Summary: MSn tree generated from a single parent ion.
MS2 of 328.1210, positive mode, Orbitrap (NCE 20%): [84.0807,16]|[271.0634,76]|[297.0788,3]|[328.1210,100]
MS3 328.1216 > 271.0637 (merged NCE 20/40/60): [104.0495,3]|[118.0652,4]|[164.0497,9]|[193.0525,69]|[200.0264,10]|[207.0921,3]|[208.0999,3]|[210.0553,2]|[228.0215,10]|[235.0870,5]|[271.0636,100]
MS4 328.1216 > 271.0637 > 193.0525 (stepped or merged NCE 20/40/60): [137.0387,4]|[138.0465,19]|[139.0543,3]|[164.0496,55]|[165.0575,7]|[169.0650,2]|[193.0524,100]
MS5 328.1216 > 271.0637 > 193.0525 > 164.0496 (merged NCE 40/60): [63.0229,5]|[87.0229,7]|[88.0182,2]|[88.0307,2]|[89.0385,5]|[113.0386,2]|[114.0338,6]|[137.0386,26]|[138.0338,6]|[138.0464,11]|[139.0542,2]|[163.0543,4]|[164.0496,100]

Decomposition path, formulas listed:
C18H19ClN3O+ -(C3H7N)-> C15H12ClN2O+ -(C5H2O)-> C10H10ClN2+
What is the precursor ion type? [M+H]+. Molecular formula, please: C18H18ClN3O. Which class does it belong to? Dibenzoxazepines. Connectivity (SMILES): CN1CCN(C2=Nc3ccccc3Oc3ccc(Cl)cc32)CC1. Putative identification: loxapine.
